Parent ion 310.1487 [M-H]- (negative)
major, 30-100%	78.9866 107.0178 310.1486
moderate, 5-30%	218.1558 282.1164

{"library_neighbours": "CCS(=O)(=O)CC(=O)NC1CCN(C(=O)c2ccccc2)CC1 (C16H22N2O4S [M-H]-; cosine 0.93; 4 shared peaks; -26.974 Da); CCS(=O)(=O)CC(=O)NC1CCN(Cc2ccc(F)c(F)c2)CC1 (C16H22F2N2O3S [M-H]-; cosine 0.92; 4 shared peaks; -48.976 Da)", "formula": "C16H25NO3S", "fragments": "282.1164 C14H20NO3S-; 218.1558 C14H20NO-; 107.0178 C3H7O2S-; 78.9866 CH3O2S-", "smiles": "C(C(=O)NCCCc1ccc(C(C)C)cc1)S(=O)(=O)CC", "instrument": "Bruker timsTOF Pro 2", "collision_energy": "20 eV", "ccs": "186.3"}
